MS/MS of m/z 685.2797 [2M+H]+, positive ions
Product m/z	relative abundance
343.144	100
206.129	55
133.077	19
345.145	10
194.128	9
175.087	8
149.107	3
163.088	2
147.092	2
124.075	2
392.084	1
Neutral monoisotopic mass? 342.1362. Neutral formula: C14H22N4O4S. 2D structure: CN1C(=O)CCC(CNS(=O)(=O)C2COC2)C1c1cnn(C)c1. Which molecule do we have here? N-{[(2S,3R)-1-methyl-2-(1-methyl-1H-pyrazol-4-yl)-6-oxopiperidin-3-yl]methyl}oxetane-3-sulfonamide. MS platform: Bruker timsTOF Pro 2. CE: 20/40/60 eV combined. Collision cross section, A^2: 256.2.
